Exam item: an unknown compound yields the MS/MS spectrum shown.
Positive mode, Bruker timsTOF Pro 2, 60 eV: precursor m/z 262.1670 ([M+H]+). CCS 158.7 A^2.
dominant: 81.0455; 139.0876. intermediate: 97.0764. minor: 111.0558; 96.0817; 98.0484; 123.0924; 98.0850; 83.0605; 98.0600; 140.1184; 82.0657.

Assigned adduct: [M+H]+. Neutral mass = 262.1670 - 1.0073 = 261.1597 Da.
Of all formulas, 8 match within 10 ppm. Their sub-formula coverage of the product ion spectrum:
C10H20FN5O2 -1.5 ppm, 100%
C13H19N5O +2.9 ppm, 100%
C11H24N3O2P -3.4 ppm, 100%
C10H23N5OS -10.0 ppm, 100%
Parsimony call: C13H19N5O (+2.9 ppm, RDBE 7) beats C10H20FN5O2, which covers the fragments equally but needs more heteroatom kinds.
Formulas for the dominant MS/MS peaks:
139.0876 C7H11N2O+, loss of C6H9N3
111.0558 C5H7N2O+, loss of C8H13N3
97.0764 C5H9N2+, loss of C8H11N3O
81.0455 C4H5N2+, loss of C9H15N3O
Our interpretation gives (2S,3S)-2-methyl-3-(5-methyl-1,3,4-oxadiazol-2-yl)-1-[(1H-pyrazol-3-yl)methyl]piperidine (C13H19N5O): c1(C2CCCN(Cc3cc[nH]n3)C2C)nnc(C)o1
